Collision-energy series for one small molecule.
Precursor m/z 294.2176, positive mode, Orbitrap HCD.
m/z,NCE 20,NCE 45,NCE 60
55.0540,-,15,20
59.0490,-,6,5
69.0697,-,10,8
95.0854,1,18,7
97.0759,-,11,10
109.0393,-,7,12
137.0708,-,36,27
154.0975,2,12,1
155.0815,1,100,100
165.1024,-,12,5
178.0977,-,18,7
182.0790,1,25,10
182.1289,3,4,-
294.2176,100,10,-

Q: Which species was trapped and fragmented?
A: [M+H]+
Q: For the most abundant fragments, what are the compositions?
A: 178.0977 C9H12N3O+, 165.1024 C9H13N2O+, 154.0975 C7H12N3O+, 137.0708 C7H9N2O+, 97.0759 C5H9N2+, 95.0854 C7H11+, 69.0697 C5H9+, 55.0540 C4H7+
Q: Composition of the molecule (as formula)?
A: C16H27N3O2
Q: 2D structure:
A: CCn1nc(C(C)C)cc1C(=O)NC1CCOC(C)(C)C1
